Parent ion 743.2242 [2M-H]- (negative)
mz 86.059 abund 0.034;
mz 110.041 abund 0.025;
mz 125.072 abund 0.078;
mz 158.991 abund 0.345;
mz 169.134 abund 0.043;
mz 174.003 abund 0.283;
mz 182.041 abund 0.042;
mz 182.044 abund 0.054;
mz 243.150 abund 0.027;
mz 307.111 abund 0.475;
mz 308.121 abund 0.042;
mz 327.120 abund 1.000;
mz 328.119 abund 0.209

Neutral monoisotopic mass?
372.1155
Formula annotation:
C16H21FN2O5S
Report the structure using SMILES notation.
CC(C)C(=O)NC1CCCN(S(=O)(=O)c2ccc(C(=O)O)c(F)c2)C1
Which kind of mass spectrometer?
Bruker timsTOF Pro 2
Energy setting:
60 eV
Collision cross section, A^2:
260.5
